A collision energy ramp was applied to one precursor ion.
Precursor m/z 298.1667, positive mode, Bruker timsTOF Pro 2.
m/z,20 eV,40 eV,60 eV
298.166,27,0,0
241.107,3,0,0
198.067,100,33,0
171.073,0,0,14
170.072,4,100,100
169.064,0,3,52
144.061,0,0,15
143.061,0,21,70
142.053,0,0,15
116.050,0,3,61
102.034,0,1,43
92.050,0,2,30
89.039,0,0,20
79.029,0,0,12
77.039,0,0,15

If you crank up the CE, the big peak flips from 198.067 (C11H8N3O+) to 170.072 (C10H8N3+).
Question: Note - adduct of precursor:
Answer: [M+H]+
Question: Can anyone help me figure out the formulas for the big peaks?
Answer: 198.067 C11H8N3O+, 170.072 C10H8N3+, 169.064 C12H9O+, 143.061 C9H7N2+, 142.053 C9H6N2+, 116.050 C8H6N+, 102.034 C7H4N+, 92.050 C6H6N+
Question: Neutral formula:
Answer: C16H19N5O
Question: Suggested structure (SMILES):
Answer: CC1CNCCN1C(=O)c1cccc(Nc2cnccn2)c1
